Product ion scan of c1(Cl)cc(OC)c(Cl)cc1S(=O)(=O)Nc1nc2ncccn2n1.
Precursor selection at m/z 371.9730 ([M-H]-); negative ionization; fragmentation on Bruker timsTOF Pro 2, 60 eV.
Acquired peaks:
intense [over 30%]: 119.036 [C5H3N4-]
moderate [5 to 30%]: 92.026 134.047 [C5H4N5-] 199.956
faint [up to 5%]: 175.942
CCS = 178.9
